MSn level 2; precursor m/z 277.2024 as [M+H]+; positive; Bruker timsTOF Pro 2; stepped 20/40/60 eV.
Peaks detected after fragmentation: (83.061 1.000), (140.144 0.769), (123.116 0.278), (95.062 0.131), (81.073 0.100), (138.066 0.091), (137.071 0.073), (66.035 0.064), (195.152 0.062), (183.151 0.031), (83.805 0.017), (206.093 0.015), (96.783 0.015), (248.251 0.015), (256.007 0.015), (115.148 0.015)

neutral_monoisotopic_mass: 276.1950. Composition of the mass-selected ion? C15H25N4O+. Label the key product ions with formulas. 140.144 C9H18N+, 123.116 C9H15+, 83.061 C4H7N2+. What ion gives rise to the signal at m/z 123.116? C9H15+. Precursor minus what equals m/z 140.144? C6H7N3O. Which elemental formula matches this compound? C15H24N4O. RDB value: 6. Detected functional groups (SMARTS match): urea; pyrazole. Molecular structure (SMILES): Cc1n[nH]cc1CNC(=O)NC1CC1C1CCCCC1. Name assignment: 3-[(1R,2S)-2-cyclohexylcyclopropyl]-1-[(3-methyl-1H-pyrazol-4-yl)methyl]urea.
